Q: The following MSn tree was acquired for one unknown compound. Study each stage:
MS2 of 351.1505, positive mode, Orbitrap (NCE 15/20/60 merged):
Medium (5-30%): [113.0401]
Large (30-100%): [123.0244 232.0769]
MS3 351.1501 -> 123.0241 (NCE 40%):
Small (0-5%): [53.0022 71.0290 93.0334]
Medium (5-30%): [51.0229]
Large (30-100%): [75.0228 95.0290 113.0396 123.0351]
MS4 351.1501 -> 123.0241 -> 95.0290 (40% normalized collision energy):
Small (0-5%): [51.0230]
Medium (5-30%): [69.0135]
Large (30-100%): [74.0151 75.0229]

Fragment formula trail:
C21H20FN2O2+ -(C14H16N2O)-> C7H4FO+ -(CO)-> C6H4F+
Question: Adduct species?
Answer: [M+H]+
Question: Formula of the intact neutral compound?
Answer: C21H19FN2O2
Question: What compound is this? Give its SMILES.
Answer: O=C(NCC(c1ccco1)N1CCc2ccccc21)c1cccc(F)c1
